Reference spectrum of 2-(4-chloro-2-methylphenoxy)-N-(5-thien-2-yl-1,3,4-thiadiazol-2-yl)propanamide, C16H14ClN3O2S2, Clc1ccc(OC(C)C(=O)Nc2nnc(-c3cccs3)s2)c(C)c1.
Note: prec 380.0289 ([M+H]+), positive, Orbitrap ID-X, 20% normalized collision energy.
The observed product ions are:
| m/z | rel. int. | ion |
|---|---|---|
| 130.019 | 9 |  |
| 169.042 | 5 | C9H10ClO+ |
| 182.992 | 7 |  |
| 184.000 | 25 | C6H6N3S2+ |
| 210.016 | 52 | C8H8N3S2+ |
| 238.011 | 2 | C9H8N3OS2+ |
| 239.018 | 100 |  |
| 380.029 | 74 | C16H15ClN3O2S2+ |
